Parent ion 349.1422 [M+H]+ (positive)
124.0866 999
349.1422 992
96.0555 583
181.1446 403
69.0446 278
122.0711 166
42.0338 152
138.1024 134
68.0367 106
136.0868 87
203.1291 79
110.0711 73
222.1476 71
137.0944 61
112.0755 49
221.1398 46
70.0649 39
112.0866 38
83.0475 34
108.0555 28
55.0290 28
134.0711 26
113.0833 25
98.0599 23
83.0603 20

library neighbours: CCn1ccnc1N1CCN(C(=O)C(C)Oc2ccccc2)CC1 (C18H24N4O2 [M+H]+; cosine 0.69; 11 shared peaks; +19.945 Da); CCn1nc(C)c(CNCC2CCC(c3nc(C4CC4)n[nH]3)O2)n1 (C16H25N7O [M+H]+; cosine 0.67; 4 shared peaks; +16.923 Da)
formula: C17H21ClN4O2
precursor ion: C17H22ClN4O2+
fragments: 181.1446 C9H17N4+; 124.0866 C6H10N3+; 122.0711 C6H8N3+; 96.0555 C4H6N3+; 69.0446 C3H5N2+
smiles: CCn1ccnc1N1CCN(C(=O)COc2ccc(Cl)cc2)CC1
instrument: Orbitrap ID-X, MSn scans merged into one pseudo-MS2
collision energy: merged NCE 20/30/40/45/60
